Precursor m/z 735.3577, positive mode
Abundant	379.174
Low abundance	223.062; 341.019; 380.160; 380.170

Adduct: [2M+Na]+
Formula: C19H24N4O3
Fragments: 379.174 C19H24N4NaO3+
Groups: urea; benzene ring; pyrazole
Smiles: CC1COc2ccccc2CN1C(=O)Nc1cnn(CC2CCCO2)c1
Instrument: Bruker timsTOF Pro 2
Collision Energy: 40 eV
Ccs: 253.9
